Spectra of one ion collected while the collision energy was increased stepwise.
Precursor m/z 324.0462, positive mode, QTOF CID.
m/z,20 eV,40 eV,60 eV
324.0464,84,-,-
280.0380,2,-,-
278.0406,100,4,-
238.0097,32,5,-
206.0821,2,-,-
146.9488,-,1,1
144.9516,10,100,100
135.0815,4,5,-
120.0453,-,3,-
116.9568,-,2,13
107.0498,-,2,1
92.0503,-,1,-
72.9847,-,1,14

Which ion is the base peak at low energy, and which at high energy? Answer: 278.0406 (C14H13ClNOS+) and 144.9516 (C5H2ClOS+), respectively.
1. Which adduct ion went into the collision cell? [M+H]+
2. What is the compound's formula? C15H14ClNO3S
3. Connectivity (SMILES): CC(C)(C(=O)O)c1ccc(NC(=O)c2ccc(Cl)s2)cc1
4. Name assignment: 2-[4-(5-chlorothiophene-2-amido)phenyl]-2-methylpropanoic acid
